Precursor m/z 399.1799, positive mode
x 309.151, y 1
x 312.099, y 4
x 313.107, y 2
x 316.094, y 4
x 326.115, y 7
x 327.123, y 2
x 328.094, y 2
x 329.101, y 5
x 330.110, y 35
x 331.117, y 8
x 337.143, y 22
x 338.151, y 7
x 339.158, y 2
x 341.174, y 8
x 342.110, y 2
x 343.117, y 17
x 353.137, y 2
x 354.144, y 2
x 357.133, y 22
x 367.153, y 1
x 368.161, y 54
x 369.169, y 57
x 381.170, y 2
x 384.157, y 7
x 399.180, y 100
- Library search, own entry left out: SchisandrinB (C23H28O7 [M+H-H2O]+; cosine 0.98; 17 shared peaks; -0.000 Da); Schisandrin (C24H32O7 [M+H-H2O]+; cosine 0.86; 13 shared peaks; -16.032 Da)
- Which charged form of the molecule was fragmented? [M+H-H2O]+
- Formula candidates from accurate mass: C23H28O7 (-0.8 ppm), C16H28N6O5S (-2.4 ppm), C16H33FN2O5S2 (+4.1 ppm); 66 CHNOPSFCl formulas within 5 ppm
- Which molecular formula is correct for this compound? C23H28O7
- Parent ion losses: CH2O (formaldehyde) to 369.169
- NP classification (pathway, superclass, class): Shikimates and Phenylpropanoids / Lignans
- Give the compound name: Gomisin O
- Top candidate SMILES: COc1cc2c(c(OC)c1OC)-c1c(cc3c(c1OC)OCO3)CC(C)C(C)C2O
- Which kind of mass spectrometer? Orbitrap ID-X
- Energy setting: NCE 20%
